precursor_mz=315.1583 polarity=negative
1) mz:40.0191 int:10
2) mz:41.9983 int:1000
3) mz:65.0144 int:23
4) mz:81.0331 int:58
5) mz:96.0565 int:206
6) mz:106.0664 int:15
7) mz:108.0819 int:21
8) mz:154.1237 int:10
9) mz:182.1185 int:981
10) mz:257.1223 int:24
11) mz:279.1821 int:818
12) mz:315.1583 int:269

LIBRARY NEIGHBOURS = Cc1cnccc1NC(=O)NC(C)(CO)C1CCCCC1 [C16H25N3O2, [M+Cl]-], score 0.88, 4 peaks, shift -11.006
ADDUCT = [M+Cl]-
FORMULA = C14H24N4O2
GROUPS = alcohol; urea; pyrazole
SMILES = Cn1nccc1NC(=O)NC(C)(CO)C1CCCCC1
NAME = 1-(2-cyclohexyl-1-hydroxypropan-2-yl)-3-(1-methyl-1H-pyrazol-5-yl)urea
INSTRUMENT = Orbitrap ID-X, MSn scans merged into one pseudo-MS2
COLLISION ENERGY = NCE 20/30/40/60 merged
